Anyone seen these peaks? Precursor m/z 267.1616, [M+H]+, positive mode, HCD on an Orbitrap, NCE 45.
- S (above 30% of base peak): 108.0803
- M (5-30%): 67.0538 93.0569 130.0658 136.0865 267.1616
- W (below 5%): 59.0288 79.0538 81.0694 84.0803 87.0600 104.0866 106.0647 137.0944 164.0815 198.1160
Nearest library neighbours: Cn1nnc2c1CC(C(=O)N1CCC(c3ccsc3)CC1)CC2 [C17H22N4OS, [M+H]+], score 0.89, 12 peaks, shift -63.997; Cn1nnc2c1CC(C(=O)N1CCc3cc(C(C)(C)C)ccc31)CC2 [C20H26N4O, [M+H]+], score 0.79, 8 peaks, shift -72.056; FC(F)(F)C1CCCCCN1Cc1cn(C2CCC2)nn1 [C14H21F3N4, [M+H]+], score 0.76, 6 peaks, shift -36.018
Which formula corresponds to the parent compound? C13H19FN4O
Functional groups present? amide; pyrrolidine
Structure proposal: Cn1nnc2c1CC(C(=O)N1CCCC1CF)CC2
